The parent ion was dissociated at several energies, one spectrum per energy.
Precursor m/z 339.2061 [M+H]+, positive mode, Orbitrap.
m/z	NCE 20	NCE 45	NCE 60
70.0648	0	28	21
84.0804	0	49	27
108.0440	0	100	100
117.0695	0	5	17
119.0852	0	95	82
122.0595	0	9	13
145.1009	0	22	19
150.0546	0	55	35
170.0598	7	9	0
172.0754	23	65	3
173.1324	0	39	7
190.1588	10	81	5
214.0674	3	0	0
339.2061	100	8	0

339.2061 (C21H27N2O2+) rules the low-energy spectrum, and 108.0440 (C6H6NO+) rules the high-energy one.
fragments	190.1588 C13H20N+; 173.1324 C13H17+; 172.0754 C11H10NO+; 150.0546 C8H8NO2+; 145.1009 C11H13+; 122.0595 C7H8NO+; 119.0852 C9H11+; 117.0695 C9H9+
formula	C21H26N2O2
smiles	CCc1ccc(C2CCCN(C(=O)CCc3ccc(=O)[nH]c3)C2)cc1
name	5-{3-[3-(4-ethylphenyl)piperidin-1-yl]-3-oxopropyl}-1,2-dihydropyridin-2-one
